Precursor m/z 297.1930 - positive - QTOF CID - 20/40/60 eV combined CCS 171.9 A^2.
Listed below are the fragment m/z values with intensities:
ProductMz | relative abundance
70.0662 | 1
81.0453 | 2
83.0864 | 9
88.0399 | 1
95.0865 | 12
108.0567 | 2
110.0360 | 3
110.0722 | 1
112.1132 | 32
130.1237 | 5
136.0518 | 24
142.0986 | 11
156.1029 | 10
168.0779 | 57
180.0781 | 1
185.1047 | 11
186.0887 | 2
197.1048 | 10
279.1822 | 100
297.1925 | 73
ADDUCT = [M+H]+
FORMULA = C14H24N4O3
SMILES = COCCn1ccc(NC(=O)N2CCCC(C)(O)CC2)n1
